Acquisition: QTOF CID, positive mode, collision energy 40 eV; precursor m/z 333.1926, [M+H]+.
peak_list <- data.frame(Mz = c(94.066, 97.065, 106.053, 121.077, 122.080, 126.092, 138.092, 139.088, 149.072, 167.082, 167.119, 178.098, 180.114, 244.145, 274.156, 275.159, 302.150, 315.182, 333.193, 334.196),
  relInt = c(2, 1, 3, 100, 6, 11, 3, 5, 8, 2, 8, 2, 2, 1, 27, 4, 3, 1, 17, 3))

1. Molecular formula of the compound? C17H24N4O3
2. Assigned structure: C(=O)(NC)C12CCOCC1CN(C(=O)c1cc(N(C)C)ccn1)C2
3. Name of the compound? (3aR,7aR)-2-[4-(dimethylamino)pyridine-2-carbonyl]-N-methyl-octahydropyrano[3,4-c]pyrrole-7a-carboxamide
